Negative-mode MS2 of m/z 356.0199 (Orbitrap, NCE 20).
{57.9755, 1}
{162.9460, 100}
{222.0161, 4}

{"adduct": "[M+HCOO]-", "formula": "C12H13N3OS3", "smiles": "C(CSc1nc(SC)ns1)C(=O)Nc1ccccc1"}
